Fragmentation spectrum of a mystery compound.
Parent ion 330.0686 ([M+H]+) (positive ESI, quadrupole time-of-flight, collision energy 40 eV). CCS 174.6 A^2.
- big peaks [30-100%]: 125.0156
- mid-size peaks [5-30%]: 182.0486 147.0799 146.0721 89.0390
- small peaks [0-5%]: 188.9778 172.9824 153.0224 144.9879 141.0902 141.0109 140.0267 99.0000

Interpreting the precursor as [M+H]+ gives M = 330.0686 - 1.0073, i.e. 329.0613 Da.
Of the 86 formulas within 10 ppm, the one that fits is C13H16ClN3O3S (+3.7 ppm, RDBE 7).
Interpretation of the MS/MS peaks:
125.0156 C7H6Cl+, loss of C6H11N3O3S; chlorobenzyl
89.0390 C7H5+, loss of C6H12ClN3O3S
Explained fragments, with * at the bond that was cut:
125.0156 *c1ccc(Cl)cc1C
89.0390 *c1ccc(*)c(C)c1
Our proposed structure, Cc1cc(Cl)ccc1S(=O)(=O)Nc1noc(C(C)(C)C)n1, matches the formula C13H16ClN3O3S.
